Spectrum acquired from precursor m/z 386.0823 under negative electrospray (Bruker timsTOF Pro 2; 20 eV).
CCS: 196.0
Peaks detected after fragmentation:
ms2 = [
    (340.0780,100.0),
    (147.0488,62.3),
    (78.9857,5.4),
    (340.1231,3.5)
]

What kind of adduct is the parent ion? [M+HCOO]-
Composition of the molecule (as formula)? C16H20ClNO3S
Precursor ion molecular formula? C17H21ClNO5S-
Report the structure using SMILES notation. O=C(CS(=O)(=O)C1CCCC1)NC1CCc2cc(Cl)ccc21
